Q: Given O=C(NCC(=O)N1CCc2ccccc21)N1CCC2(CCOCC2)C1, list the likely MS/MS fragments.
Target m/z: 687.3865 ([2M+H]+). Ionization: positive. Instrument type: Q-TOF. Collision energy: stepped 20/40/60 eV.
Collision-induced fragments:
strong (>30%): 344.1973 [C19H26N3O3+] 225.1241 [C11H17N2O3+]
medium (5-30%): 197.1279 [C10H17N2O2+] 168.1021 [C9H14NO2+]
weak (<5%): 203.0870
Ion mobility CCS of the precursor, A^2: 258.1
